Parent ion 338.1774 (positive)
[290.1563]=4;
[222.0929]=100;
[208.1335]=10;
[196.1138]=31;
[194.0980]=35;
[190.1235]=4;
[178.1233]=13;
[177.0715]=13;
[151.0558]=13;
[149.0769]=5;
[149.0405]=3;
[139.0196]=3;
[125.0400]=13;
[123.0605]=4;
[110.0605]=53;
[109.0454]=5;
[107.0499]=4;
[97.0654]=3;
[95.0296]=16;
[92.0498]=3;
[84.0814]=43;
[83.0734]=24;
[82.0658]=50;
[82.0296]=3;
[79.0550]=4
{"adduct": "[M+H]+", "formula": "C18H24FNO4", "precursor_ion": "C18H25FNO4+", "fragments": "222.0929 C12H13FNO2+, 196.1138 C11H15FNO+, 194.0980 C11H13FNO+, 110.0605 C6H8NO+, 95.0296 C6H4F+, 84.0814 C5H10N+, 83.0734 C5H9N+, 82.0658 C5H8N+", "smiles": "O=C(CC1(O)CCOCC1)N1CCCC1COc1ccc(F)cc1", "instrument": "Bruker timsTOF Pro 2", "collision_energy": "40 eV", "ccs": "178.8"}
